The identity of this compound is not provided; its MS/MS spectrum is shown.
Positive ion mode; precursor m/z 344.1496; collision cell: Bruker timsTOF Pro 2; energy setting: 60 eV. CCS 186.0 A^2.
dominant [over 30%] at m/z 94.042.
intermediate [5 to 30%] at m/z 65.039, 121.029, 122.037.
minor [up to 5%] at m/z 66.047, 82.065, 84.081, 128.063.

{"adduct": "[M+H]+", "neutral_mass": "343.1420", "fragments": "122.037 C7H6O2+; 94.042 C6H6O+; 65.039 C5H5+", "formula": "C19H21NO5", "smiles": "Cc1oc(C(=O)N2CCC(C)(C(=O)O)C2)cc1COc1ccccc1"}
